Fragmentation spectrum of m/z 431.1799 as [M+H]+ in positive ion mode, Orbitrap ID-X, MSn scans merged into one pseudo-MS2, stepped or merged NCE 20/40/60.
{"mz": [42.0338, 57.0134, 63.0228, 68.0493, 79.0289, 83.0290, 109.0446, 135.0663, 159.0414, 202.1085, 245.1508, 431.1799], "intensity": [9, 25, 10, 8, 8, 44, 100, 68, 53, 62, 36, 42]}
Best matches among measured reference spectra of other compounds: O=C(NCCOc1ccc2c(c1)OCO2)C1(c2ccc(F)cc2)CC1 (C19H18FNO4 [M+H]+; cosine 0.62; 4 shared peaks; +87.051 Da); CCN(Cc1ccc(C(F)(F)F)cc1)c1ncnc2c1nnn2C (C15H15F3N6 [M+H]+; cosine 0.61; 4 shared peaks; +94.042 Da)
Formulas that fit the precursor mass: C21H21F3N6O (-0.6 ppm), C25H31ClO2S (-1.6 ppm), C10H26F4N8O4S (-1.8 ppm), C12H27ClF4N6O4 (+1.8 ppm), C17H23N10O2P (-3.9 ppm); 87 CHNOPSFCl formulas within 5 ppm
Identify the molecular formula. C21H21F3N6O
Formula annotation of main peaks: 202.1085 C10H12N5+; 135.0663 C6H7N4+; 109.0446 C7H6F+
Structure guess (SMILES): Cc1nnc2ccc(N3CC4CN(C(=O)Cc5cccc(C(F)(F)F)c5)CC4C3)nn12
